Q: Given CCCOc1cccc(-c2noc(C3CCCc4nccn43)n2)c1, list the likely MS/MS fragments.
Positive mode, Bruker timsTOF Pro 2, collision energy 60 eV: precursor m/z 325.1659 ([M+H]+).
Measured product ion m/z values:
'81.045': 11 C4H5N2+
'82.052': 5 C4H6N2+
'94.065': 2 C6H8N+
'95.061': 4 C5H7N2+
'106.053': 19 C6H6N2+
'119.061': 14 C7H7N2+
'121.076': 100 C7H9N2+
CCS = 189.8
